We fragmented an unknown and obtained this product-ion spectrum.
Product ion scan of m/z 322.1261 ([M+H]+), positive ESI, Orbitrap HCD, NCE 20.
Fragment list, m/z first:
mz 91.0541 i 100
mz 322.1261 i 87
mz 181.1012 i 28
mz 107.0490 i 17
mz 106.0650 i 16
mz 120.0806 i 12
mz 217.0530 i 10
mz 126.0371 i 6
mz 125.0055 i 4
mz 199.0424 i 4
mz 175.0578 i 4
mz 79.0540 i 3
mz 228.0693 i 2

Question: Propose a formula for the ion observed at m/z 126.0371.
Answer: C6H8NS+
Question: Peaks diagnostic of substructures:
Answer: 91.0541 = benzyl/tropylium
Question: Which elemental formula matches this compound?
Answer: C20H19NOS
Question: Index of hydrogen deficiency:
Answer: 12
Question: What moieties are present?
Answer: amide; benzene ring; thiophene
Question: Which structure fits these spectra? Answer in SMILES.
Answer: O=C(Cc1cccs1)N(Cc1ccccc1)Cc1ccccc1
